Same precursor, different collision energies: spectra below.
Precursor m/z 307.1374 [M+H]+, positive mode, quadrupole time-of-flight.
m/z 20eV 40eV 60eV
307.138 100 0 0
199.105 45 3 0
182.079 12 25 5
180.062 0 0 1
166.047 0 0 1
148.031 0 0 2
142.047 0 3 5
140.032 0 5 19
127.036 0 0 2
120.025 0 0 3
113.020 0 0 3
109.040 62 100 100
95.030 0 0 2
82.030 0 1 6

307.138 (C15H17F2N4O+) rules the low-energy spectrum, and 109.040 (C5H5N2O+) rules the high-energy one.
FRAGMENTS	199.105 C10H13F2N2+; 182.079 C10H10F2N+; 140.032 C7H4F2N+; 109.040 C5H5N2O+
FORMULA	C15H16F2N4O
SMILES	Cc1[nH]ncc1C(=O)NC1CCN(c2ccc(F)cc2F)C1
